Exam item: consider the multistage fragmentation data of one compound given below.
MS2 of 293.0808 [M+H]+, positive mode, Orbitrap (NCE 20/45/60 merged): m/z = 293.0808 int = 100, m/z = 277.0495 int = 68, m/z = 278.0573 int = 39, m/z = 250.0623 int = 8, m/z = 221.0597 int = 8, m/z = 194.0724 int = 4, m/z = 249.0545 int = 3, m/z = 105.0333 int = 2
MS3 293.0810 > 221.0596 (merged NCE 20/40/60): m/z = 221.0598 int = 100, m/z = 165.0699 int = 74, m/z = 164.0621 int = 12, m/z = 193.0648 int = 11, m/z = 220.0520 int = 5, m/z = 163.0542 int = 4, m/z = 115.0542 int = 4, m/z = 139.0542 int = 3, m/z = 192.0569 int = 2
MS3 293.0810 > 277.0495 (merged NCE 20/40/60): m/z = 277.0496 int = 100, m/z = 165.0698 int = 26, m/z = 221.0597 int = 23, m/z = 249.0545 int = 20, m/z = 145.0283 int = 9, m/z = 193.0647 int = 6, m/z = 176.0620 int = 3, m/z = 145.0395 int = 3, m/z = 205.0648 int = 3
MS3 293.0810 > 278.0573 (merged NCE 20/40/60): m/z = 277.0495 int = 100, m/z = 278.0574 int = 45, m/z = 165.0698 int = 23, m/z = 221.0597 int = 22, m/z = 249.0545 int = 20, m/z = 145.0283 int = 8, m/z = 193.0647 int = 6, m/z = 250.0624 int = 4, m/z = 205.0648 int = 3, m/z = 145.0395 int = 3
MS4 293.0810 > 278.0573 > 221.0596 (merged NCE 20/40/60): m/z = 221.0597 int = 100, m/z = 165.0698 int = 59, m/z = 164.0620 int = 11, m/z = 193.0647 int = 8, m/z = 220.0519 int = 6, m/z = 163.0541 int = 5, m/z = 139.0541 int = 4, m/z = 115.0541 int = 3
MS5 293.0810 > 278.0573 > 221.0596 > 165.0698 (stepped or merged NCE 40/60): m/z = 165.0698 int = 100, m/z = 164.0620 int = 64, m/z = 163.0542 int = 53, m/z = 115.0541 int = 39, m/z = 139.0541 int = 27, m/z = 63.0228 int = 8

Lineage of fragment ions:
C18H13O4+ -(CH4)-> C17H9O4+
C18H13O4+ -(CH3)-> C17H10O4+
formula: C18H12O4
class: Flavonoids
np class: Shikimates and Phenylpropanoids / Flavonoids / Flavonols
smiles: COc1c(-c2ccccc2)oc2c(ccc3occc32)c1=O
name: Karanjin
main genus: Pongamia
